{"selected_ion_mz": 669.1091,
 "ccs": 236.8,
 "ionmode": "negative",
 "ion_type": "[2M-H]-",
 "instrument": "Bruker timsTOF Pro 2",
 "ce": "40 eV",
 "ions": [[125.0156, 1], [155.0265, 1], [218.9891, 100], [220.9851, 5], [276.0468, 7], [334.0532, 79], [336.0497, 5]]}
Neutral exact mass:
335.0594
m/z 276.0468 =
C11H15ClNO3S-
State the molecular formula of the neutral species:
C13H18ClNO5S
RDBE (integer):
5
Annotated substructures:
carboxylic acid, methoxy, sulfonamide, benzene ring, aryl chloride
Structure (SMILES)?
CCCN(CC(=O)O)S(=O)(=O)c1cc(Cl)c(OC)cc1C
